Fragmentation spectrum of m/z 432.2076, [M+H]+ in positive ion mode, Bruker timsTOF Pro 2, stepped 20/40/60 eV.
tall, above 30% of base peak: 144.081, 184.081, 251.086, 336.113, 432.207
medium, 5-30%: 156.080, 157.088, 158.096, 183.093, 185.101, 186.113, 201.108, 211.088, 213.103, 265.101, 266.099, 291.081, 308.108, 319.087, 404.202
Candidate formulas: C12H31FN9O3PS (+2.6 ppm), C21H29N5O3S (+2.8 ppm), C20H28F3N3O4 (-6.7 ppm); 121 CHNOPSFCl formulas within 10 ppm. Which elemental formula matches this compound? C21H29N5O3S. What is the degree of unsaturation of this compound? 10. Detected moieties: amide; sulfonamide; benzene ring. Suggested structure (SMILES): Cc1c(C(=O)NC2CCC(C)CC2)nnn1-c1cccc2c1CCN(S(C)(=O)=O)C2.
